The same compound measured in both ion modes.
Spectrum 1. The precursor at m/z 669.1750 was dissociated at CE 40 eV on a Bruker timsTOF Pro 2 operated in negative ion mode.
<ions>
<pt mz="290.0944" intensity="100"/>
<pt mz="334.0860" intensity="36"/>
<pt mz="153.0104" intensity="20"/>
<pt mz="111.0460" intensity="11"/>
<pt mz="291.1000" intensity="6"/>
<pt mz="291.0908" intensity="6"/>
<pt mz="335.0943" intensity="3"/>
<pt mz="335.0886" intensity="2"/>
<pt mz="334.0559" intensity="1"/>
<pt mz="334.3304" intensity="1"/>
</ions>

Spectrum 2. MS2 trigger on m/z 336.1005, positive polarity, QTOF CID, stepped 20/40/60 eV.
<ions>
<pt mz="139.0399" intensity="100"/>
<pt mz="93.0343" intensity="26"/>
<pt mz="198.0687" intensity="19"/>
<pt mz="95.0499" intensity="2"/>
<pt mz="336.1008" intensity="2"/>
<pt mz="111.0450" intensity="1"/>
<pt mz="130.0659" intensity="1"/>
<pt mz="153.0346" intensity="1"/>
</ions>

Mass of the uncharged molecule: 335.0911 from 669.1750 as [2M-H]-, 335.0932 from 336.1005 as [M+H]+.
1. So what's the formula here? C17H18ClNO4
2. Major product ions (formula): from the [2M-H]- precursor, 334.0860 C17H17ClNO4-, 290.0944 C16H17ClNO2-, 153.0104 C8H6ClO-, 111.0460 C6H7O2-
3. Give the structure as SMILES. CC(c1ccc(C(=O)O)o1)N1CCOC(c2ccc(Cl)cc2)C1
